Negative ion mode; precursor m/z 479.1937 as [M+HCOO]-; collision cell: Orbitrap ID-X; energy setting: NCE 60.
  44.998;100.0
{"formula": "C24H26N4O4", "fragments": "44.998 CHO2-", "smiles": "Cc1ccccc1-c1noc(CC2CCCN(C(=O)NCc3ccc4c(c3)OCO4)C2)n1"}
